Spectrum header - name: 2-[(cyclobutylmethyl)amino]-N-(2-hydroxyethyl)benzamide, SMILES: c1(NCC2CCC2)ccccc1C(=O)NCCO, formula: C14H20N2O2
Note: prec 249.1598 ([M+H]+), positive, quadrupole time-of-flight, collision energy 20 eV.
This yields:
strong (>30%): 170.097 [C12H12N+] 188.108 [C12H14NO+]
medium (5-30%): 160.077 [C10H10NO+]
weak (<5%): 120.045 [C7H6NO+] 132.082 [C9H10N+] 249.161 [C14H21N2O2+]
Ion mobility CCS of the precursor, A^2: 160.9
